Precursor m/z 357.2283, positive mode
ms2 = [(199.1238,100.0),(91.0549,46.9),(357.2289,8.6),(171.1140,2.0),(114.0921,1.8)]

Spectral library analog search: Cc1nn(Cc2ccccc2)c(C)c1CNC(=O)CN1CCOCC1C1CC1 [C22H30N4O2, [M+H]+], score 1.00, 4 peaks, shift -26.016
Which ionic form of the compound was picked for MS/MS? [M+H]+
What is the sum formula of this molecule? C20H28N4O2
What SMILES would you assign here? Cc1nn(Cc2ccccc2)c(C)c1CNC(=O)CN1CCC(O)CC1
Instrument: Bruker timsTOF Pro 2
Energy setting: stepped 20/40/60 eV
CCS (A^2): 194.2
